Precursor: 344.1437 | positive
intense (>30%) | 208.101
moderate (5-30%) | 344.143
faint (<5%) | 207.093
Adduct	[M+H]+
Candidate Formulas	C10H23ClFN7OS (+2.0 ppm), C18H21N3O2S (+2.8 ppm), C12H23F2N3O4S (-3.8 ppm), C11H26N3O5PS (+9.7 ppm); 61 CHNOPSFCl formulas within 10 ppm
Formula	C18H21N3O2S
Smiles	CCN(CC)S(=O)(=O)c1ccc(-c2cn3cc(C)ccc3n2)cc1
Instrument	Bruker timsTOF Pro 2
Collision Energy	40 eV
Ccs	188.9
